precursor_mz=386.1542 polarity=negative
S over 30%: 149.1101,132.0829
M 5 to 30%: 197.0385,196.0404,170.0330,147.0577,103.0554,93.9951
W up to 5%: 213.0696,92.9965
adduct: [M-H]-
formula: C20H25N3O3S
groups: sulfonamide; urea; benzene ring
smiles: CNS(=O)(=O)c1ccc(C(C)NC(=O)NC2(C)Cc3ccccc3C2)cc1
instrument: Bruker timsTOF Pro 2
collision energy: 60 eV
ccs: 191.8
